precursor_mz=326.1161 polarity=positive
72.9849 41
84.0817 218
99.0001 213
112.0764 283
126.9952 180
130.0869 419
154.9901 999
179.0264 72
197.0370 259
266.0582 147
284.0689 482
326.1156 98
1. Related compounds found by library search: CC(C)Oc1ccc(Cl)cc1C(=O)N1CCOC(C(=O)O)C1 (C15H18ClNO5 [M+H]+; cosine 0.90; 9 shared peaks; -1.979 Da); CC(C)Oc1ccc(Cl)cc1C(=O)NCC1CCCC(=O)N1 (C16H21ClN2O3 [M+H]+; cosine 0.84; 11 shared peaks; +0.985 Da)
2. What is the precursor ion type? [M+H]+
3. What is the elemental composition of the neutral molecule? C16H20ClNO4
4. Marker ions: 84.0817 = tetrahydropyridinium (piperidine type)
5. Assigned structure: CC(C)Oc1ccc(Cl)cc1C(=O)N1CCCC(C(=O)O)C1
6. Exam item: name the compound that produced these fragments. 1-[5-chloro-2-(propan-2-yloxy)benzoyl]piperidine-3-carboxylic acid
7. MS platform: Bruker timsTOF Pro 2
8. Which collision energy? stepped 20/40/60 eV
9. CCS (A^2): 172.1
